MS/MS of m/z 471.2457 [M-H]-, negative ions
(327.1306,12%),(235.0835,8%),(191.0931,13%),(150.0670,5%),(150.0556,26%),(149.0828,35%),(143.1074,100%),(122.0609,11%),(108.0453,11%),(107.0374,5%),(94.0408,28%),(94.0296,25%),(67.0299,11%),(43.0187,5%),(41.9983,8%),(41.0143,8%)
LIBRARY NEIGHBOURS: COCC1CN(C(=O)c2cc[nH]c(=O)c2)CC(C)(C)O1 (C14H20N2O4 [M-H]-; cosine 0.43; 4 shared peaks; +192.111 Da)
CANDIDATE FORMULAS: C21H44O7S2 (+0.3 ppm), C21H36N4O8 (-0.7 ppm), C22H40N4O3S2 (-2.6 ppm), C25H34ClFN6 (+2.6 ppm); 75 CHNOPSFCl formulas within 5 ppm
FORMULA: C21H36N4O8
FRAGMENTS: 327.1306 C13H19N4O6-; 150.0556 C8H8NO2-; 149.0828 C7H9N4-; 143.1074 C8H15O2-; 122.0609 C7H8NO-; 108.0453 C6H6NO-; 94.0408 C4H4N3-; 67.0299 C3H3N2-
RDBE: 6
CLASS: Lipids and lipid-like molecules > Fatty Acyls > Fatty acid esters
SMILES: C(OC)(C(O)COC(=O)CCCCCCC)C1OC(C(=O)O)=CC(N=C(N)N)C1NC(C)=O
NAME: Laninamivir octanoate
INSTRUMENT: Orbitrap ID-X, MSn scans merged into one pseudo-MS2
COLLISION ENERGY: stepped or merged NCE 20/30/40/60
